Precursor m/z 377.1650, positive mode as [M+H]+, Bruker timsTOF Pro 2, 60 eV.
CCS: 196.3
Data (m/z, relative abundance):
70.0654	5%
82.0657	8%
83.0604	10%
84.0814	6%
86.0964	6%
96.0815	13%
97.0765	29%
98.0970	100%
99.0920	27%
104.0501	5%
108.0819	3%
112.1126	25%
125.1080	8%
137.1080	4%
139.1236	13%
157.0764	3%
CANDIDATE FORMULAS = C17H32Cl2F2S (+2.0 ppm), C18H24N4O3S (+2.2 ppm), C12H24ClF3N6O2 (-6.4 ppm), C15H20N8O4 (-8.0 ppm); 98 CHNOPSFCl formulas within 10 ppm
FORMULA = C18H24N4O3S
PRECURSOR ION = C18H25N4O3S+
FRAGMENTS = 139.1236 C8H15N2+, 112.1126 C7H14N+, 99.0920 C5H11N2+, 98.0970 C6H12N+, 97.0765 C5H9N2+, 96.0815 C6H10N+, 83.0604 C4H7N2+, 82.0657 C5H8N+
SMILES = CC(C)(O)CN1CCN(S(=O)(=O)c2cnc(-c3ccccc3)nc2)CC1
